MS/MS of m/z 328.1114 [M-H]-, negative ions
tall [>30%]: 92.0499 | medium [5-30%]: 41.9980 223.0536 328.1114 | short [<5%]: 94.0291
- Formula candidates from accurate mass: C15H21FNO4P (-1.7 ppm), C17H19N3O2S (-3.4 ppm), C8H21FN7O2PS (-3.7 ppm); 27 CHNOPSFCl formulas within 5 ppm
- what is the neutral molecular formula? C17H19N3O2S
- Informative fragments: 41.9980 = cyanate
- Proposed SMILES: S1CCC(Oc2ccc(C(=O)NCCc3ccncc3)cn2)C1
- Instrument: Orbitrap ID-X
- CE: NCE 30%
